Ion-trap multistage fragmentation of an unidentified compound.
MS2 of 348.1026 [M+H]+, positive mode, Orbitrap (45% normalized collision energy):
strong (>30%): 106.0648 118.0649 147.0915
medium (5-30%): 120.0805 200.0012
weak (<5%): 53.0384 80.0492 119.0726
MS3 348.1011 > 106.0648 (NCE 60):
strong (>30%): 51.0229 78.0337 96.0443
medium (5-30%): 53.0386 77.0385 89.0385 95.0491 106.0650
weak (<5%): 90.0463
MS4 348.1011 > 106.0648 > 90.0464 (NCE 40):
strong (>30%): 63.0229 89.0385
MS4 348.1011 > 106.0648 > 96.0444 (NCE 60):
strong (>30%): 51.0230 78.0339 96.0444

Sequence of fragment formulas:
C16H18N3O4S+ -(C9H10N2O4S)-> C7H8N+ -(H2N)-> C7H6+
1. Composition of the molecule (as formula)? C16H17N3O4S
2. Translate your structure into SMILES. Cc1cccc([N+](=O)[O-])c1S(=O)(=O)N1CCC(c2ccccn2)C1
